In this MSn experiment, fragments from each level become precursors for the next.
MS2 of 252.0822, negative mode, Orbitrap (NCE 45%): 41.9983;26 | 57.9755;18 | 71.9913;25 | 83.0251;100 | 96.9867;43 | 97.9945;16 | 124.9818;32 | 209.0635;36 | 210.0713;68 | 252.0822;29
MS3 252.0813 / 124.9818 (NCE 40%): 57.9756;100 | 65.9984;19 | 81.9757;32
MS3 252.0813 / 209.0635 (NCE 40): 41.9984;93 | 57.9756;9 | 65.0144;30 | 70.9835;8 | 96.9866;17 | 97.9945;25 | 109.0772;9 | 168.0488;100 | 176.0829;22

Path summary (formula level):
C11H14N3O2S-, minus C7H13NO gives C4HN2OS-
ADDUCT: [M-H]-
FORMULA: C11H15N3O2S
SMILES: CC(=O)Nc1nc(C(=O)N2CCCCC2)cs1
